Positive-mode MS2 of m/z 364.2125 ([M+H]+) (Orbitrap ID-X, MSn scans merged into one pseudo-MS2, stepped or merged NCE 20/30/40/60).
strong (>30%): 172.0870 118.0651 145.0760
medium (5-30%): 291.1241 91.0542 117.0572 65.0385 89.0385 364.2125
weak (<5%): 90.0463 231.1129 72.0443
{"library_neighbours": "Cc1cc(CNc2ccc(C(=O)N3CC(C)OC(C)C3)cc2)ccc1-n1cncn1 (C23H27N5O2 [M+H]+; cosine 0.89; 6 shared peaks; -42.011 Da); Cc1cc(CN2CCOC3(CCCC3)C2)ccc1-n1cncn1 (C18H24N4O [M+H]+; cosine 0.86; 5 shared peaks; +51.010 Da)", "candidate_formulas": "C21H33NS2 (-0.6 ppm), C21H25N5O (-1.9 ppm), C10H27F2N7O5 (+2.9 ppm), C15H30ClN5O3 (+4.1 ppm); 14 CHNOPSFCl formulas within 5 ppm", "formula": "C21H25N5O", "fragments": "291.1241 C17H15N4O+; 172.0870 C10H10N3+; 145.0760 C9H9N2+; 118.0651 C8H8N+; 117.0572 C8H7N+; 91.0542 C7H7+; 90.0463 C7H6+; 89.0385 C7H5+", "diagnostic_ions": "91.0542 = benzyl/tropylium", "rdbe": "12", "smiles": "CCN(CC)C(=O)c1ccc(NCc2ccc(-n3cncn3)c(C)c2)cc1"}
